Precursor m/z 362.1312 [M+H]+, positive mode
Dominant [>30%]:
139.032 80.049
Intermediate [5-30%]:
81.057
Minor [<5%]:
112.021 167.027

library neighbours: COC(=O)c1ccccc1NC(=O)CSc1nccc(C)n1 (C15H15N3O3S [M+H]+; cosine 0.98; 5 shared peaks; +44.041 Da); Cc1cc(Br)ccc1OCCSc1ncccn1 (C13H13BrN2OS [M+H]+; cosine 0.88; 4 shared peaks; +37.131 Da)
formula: C21H19N3OS
smiles: Cc1ccnc(SCC(=O)N2c3ccccc3CCc3ccccc32)n1
instrument: Orbitrap ID-X
collision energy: 60% (normalized)
